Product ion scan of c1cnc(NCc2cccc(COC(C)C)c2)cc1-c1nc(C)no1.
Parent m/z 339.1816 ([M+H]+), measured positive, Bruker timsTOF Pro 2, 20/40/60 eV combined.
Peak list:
>30%: 105.070 / 279.125
5-30%: 77.040 / 79.055 / 103.055 / 160.051 / 195.092 / 339.182
